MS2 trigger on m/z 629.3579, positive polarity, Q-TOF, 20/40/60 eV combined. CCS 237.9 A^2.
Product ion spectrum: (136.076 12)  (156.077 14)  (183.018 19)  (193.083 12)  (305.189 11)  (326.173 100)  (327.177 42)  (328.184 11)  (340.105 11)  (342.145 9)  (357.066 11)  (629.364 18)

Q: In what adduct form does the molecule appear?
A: [2M+Na]+
Q: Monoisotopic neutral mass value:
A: 303.1834
Q: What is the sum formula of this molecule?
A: C18H25NO3
Q: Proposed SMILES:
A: c1ccccc1C1CCN1C(=O)C(C)(CC(=O)O)CC(C)C
